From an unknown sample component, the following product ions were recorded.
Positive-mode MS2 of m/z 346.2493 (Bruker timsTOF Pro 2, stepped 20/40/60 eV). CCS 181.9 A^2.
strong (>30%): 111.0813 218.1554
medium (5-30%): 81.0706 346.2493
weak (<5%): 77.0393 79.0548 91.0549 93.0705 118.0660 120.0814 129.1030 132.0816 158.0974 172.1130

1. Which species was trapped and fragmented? [M+H]+
2. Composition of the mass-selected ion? C20H32N3O2+
3. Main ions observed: 218.1554 C14H20NO+; 129.1030 C6H13N2O+; 111.0813 C7H11O+; 93.0705 C7H9+; 91.0549 C7H7+; 81.0706 C6H9+
4. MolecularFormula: C20H31N3O2
5. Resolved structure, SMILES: C1COCCC1(C)CNc1ccccc1CN1CCCC(C(N)=O)C1
6. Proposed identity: 1-[(2-{[(4-methyloxan-4-yl)methyl]amino}phenyl)methyl]piperidine-3-carboxamide
